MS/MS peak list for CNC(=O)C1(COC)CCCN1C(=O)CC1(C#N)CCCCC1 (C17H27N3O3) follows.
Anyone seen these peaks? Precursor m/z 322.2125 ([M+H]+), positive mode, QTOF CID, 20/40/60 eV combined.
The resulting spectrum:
30-100%:
114.092 [C6H12NO+] 263.177 [C15H23N2O2+] 290.187 [C16H24N3O2+]
5-30%:
82.066 [C5H8N+] 95.087 [C7H11+] 291.179 322.214 [C17H28N3O3+]
